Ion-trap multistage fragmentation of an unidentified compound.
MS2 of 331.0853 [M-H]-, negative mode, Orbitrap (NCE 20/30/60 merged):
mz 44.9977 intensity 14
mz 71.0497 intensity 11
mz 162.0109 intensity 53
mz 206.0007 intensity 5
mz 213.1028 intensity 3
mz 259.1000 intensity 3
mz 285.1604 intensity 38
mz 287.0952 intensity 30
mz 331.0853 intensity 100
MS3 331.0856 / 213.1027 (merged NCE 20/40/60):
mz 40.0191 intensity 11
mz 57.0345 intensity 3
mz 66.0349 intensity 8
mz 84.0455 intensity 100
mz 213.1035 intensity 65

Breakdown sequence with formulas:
C17H16ClN2O3-, minus C4H3ClO2 gives C13H13N2O-
FORMULA	C17H17ClN2O3
SMILES	CC1(C(=O)O)CCCN(C(=O)c2ccc(Cl)c3cccnc23)C1
